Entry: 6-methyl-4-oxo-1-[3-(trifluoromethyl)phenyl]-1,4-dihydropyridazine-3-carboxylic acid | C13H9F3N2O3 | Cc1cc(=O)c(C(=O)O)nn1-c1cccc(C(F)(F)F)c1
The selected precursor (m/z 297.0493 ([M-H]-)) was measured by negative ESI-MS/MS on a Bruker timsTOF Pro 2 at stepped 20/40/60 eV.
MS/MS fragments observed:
253.0599;100
160.0382;21
184.0380;20
185.0342;18
144.0256;5
226.0480;4
187.0481;3
164.0317;3
297.0485;3
124.0195;2
